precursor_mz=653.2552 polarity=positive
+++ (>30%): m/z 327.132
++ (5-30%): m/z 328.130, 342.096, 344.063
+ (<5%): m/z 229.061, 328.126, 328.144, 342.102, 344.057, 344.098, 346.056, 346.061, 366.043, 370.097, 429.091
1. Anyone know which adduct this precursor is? [2M+H]+
2. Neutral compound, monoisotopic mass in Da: 326.1242
3. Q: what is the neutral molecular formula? C16H17F3N2O2
4. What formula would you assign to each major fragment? 327.132 C16H18F3N2O2+
5. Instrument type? Bruker timsTOF Pro 2
6. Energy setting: 20 eV
7. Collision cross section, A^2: 238.0
